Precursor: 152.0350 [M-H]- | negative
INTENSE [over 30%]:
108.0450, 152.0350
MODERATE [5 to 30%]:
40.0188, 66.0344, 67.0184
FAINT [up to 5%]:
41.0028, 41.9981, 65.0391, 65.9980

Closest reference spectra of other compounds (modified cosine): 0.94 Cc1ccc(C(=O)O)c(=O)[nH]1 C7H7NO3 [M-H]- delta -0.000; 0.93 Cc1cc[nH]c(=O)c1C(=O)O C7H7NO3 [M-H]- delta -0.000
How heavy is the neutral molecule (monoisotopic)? 153.0426
Top-ranked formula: C7H7NO3
Peak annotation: 108.0450 C6H6NO-
Losses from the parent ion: CO2 (carbon dioxide) to 108.0450
Classification: Benzoic acids and derivatives
Output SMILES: Nc1ccc(C(=O)O)c(O)c1
Name: 4-Aminosalicylic acid
MS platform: Orbitrap ID-X
CE: stepped or merged NCE 20/30/60
